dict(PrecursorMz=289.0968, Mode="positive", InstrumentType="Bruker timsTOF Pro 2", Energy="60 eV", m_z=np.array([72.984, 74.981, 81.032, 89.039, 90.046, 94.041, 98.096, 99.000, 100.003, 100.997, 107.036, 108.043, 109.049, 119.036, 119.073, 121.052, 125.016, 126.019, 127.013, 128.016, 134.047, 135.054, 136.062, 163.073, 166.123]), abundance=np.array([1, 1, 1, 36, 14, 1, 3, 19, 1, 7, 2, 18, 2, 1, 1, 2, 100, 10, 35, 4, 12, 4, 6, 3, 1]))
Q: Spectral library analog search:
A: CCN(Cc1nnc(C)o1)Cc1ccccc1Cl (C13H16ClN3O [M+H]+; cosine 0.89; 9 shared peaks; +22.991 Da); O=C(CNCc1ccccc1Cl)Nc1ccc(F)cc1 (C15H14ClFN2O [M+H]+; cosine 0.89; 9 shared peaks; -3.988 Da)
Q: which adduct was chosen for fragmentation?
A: [M+H]+
Q: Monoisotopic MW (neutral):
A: 288.0890
Q: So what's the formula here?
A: C13H13ClN6
Q: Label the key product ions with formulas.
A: 134.047 C5H4N5+; 125.016 C7H6Cl+; 89.039 C7H5+
Q: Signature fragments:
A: 136.062 = protonated adenine; 125.016 = chlorobenzyl
Q: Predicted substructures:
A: benzene ring, imidazole, pyrimidine, aryl chloride
Q: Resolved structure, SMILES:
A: CN(Cc1ccc(Cl)cc1)c1nc(N)nc2nc[nH]c12
Q: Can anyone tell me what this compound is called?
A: N6-[(4-chlorophenyl)methyl]-N6-methyl-7H-purine-2,6-diamine
